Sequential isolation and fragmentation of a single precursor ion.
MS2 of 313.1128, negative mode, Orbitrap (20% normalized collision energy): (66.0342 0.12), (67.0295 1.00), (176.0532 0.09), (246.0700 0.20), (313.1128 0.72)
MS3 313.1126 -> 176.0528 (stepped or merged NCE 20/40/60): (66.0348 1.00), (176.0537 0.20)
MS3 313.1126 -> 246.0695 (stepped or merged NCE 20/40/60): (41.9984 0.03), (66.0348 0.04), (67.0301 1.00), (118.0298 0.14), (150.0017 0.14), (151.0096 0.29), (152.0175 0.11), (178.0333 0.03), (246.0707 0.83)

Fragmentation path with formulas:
C16H17N4OS- -(C6H7N3O)-> C10H10NS-
C16H17N4OS- -(C4H5N)-> C12H12N3OS-
ADDUCT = [M-H]-
FORMULA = C16H18N4OS
SMILES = N(CCn1ccnc1)C(=O)CC(c1ccsc1)n1cccc1
NAME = EiM08-39310
